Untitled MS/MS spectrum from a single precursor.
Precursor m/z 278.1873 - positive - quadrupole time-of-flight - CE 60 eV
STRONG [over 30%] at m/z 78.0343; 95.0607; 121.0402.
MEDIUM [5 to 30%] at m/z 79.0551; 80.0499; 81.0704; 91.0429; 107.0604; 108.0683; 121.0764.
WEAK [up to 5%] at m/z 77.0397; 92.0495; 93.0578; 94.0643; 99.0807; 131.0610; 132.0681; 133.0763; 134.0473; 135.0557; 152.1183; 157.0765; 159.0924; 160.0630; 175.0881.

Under [M+H]+, neutral M equals 278.1873 - 1.0073 = 277.1800 Da.
Exam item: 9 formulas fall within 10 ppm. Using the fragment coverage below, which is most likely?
C15H23N3O2 +3.6 ppm, 99%
C8H20FN9O +9.2 ppm, 54%
C10H21F2N7 -9.5 ppm, 47%
C15H23N3O2 explains the most fragment signal, so it is taken as the formula (+3.6 ppm, 6 rings plus double bonds).
What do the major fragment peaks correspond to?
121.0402 C6H5N2O+, loss of C9H19NO
108.0683 C6H8N2+, loss of C9H16NO2
107.0604 C6H7N2+, loss of C9H17NO2
95.0607 C5H7N2+, loss of C10H17NO2
78.0343 C5H4N+, loss of C10H20N2O2
Matched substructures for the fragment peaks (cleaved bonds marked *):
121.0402 *C(=O)Nc1cc(*)ccn1
108.0683 *Cc1ccnc(N*)c1
107.0604 *Cc1ccnc(N*)c1
95.0607 *Nc1cc(*)ccn1
Structure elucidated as CC1OCCCC1C(=O)Nc1cc(CN(C)C)ccn1; its formula is C15H23N3O2.
